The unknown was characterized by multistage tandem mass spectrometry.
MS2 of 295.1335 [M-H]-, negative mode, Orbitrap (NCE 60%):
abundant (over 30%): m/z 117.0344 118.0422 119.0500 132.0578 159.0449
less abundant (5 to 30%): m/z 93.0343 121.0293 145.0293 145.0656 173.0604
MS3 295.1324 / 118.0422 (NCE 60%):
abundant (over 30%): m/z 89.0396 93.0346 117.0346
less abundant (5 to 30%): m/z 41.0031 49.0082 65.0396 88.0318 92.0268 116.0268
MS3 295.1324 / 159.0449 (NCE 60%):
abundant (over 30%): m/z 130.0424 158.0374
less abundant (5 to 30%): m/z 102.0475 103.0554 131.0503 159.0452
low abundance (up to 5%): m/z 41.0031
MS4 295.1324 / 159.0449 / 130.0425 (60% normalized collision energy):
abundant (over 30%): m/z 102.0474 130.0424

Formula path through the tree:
C19H19O3-, minus C11H13O2 gives C8H6O-
C19H19O3-, minus C9H12O gives C10H7O2-, minus CHO gives C9H6O-
1. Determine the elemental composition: C19H20O3
2. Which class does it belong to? Linear diarylheptanoids
3. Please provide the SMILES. O=C(C=Cc1ccc(O)cc1)CCCCc1ccc(O)cc1
4. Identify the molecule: 1,7-Bis(4-hydroxyphenyl)hept-1-en-3-one
